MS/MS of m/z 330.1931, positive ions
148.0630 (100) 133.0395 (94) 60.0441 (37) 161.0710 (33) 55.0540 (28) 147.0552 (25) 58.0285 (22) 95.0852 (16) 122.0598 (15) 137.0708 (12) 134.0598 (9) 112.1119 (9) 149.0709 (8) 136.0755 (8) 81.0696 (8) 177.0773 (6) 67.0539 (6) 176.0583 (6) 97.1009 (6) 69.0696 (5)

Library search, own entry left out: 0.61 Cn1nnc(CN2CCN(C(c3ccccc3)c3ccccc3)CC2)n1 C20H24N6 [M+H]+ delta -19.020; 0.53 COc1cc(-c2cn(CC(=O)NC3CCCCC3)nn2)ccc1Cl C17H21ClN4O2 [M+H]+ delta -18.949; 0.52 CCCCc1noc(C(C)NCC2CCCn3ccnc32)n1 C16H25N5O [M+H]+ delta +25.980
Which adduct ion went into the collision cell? [M+H]+
Possible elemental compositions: C17H23N5O2 (+2.0 ppm), C15H28N3O3P (-3.1 ppm), C16H28ClN3O2 (-3.6 ppm), C11H25F2N5O4 (-5.0 ppm); 13 CHNOPSFCl formulas within 5 ppm
Molecular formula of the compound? C17H23N5O2
Peak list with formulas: 60.0441 C2H6NO+, 58.0285 C2H4NO+, 55.0540 C4H7+
Structural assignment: COc1ccc(-c2cn(CC(=O)NC3CCCCCC3)nn2)cn1
Instrument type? Orbitrap ID-X
Which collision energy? 45% (normalized)
